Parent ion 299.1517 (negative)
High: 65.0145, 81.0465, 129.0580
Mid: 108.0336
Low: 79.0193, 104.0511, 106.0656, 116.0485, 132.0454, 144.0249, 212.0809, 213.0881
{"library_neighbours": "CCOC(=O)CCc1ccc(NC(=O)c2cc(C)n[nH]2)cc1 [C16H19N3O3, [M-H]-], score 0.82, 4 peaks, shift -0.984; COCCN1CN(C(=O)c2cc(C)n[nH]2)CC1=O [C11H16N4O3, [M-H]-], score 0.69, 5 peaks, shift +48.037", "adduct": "[M-H]-", "formula": "C16H20N4O2", "groups": "amide; tertiary amine; benzene ring; morpholine; pyrazole", "smiles": "Cc1cc(C(=O)Nc2ccc(CN3CCOCC3)cc2)[nH]n1", "instrument": "Bruker timsTOF Pro 2", "collision_energy": "60 eV", "ccs": "184.1"}
